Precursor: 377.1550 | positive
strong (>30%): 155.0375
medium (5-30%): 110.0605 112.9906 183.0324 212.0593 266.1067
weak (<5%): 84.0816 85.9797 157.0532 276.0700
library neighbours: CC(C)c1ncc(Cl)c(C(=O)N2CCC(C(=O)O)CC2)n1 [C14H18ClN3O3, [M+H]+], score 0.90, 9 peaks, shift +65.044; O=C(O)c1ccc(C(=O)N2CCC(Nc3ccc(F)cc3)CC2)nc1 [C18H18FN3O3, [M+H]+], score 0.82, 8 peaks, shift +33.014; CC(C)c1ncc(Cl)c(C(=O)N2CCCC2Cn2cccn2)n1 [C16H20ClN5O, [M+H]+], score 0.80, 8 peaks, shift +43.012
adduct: [M+H]+
candidate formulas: C12H21F5N6S (+2.3 ppm), C19H22ClFN4O (+2.9 ppm), C27H20O2 (+3.7 ppm), C19H24N2O4S (+5.4 ppm), C12H18F6N6O (+8.2 ppm); 107 CHNOPSFCl formulas within 10 ppm
formula: C19H22ClFN4O
fragments: 266.1067 C13H17ClN3O+, 212.0593 C9H11ClN3O+, 183.0324 C8H8ClN2O+, 157.0532 C7H10ClN2+, 155.0375 C7H8ClN2+, 112.9906 C4H2ClN2+, 110.0605 C6H8NO+, 84.0816 C5H10N+
smiles: CC(C)c1ncc(Cl)c(C(=O)N2CCC(Nc3ccc(F)cc3)CC2)n1
name: 1-[5-chloro-2-(propan-2-yl)pyrimidine-4-carbonyl]-N-(4-fluorophenyl)piperidin-4-amine
instrument: Bruker timsTOF Pro 2
collision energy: 40 eV
ccs: 182.3
